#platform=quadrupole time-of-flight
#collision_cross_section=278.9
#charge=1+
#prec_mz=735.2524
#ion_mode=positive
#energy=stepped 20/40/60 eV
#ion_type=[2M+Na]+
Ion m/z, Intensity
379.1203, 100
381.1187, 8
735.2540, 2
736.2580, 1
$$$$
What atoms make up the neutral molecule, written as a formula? C18H20N4O2S
How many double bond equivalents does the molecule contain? 11
